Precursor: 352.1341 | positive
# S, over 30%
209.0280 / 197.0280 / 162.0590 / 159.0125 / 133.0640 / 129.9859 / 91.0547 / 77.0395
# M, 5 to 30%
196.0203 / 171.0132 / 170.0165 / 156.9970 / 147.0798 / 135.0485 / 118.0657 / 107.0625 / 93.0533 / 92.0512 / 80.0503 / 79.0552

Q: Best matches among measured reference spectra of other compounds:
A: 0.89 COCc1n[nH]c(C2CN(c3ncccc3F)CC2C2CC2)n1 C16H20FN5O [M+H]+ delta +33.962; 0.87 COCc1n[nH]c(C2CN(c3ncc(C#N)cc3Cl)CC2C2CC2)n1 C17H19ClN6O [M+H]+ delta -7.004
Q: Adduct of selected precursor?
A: [M+H]+
Q: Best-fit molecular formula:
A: C16H19ClFN5O
Q: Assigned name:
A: 5-chloro-2-[(3R,4R)-3-cyclopropyl-4-[3-(methoxymethyl)-1H-1,2,4-triazol-5-yl]pyrrolidin-1-yl]-3-fluoropyridine
Q: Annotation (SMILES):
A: COCc1n[nH]c(C2CN(c3ncc(Cl)cc3F)CC2C2CC2)n1
Q: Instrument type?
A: Bruker timsTOF Pro 2
Q: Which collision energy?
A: 60 eV
Q: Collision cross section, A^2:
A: 179.2
